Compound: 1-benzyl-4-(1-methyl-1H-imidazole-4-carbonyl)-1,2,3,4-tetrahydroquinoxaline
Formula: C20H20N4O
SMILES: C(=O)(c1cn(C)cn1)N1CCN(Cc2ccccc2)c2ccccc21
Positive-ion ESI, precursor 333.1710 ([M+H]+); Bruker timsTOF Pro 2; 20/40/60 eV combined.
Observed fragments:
# short, up to 5%
241.109 82.053 201.090 81.045 132.069 225.117 223.124 223.098 92.050 227.093 91.055 200.084
# tall, over 30%
109.040 242.117 133.076 333.172
CCS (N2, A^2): 179.4
